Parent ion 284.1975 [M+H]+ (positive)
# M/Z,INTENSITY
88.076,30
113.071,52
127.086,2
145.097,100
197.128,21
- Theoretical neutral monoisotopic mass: 283.1896
- Formulas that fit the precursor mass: C11H26FN3O4 (-1.8 ppm), C14H25N3O3 (+2.2 ppm), C12H27F2N3S (+3.0 ppm), C9H26ClN7O (+5.3 ppm), C12H22FN7 (-6.5 ppm); 8 CHNOPSFCl formulas within 10 ppm
- Formula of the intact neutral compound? C14H25N3O3
- Main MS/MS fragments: 197.128 C10H17N2O2+, 145.097 C6H13N2O2+, 113.071 C5H9N2O+, 88.076 C4H10NO+
- Unsaturation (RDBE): 4
- Elucidated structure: COCCN1CN(C(=O)NC2CCCC(C)C2)CC1=O
- Instrument: Bruker timsTOF Pro 2
- Which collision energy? 20 eV
- Collision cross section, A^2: 175.0
